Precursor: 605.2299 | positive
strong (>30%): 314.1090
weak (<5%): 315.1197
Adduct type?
[2M+Na]+
Formula:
C12H16F3N3O2
Which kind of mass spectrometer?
Bruker timsTOF Pro 2
Which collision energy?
stepped 20/40/60 eV
Collision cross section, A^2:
222.1
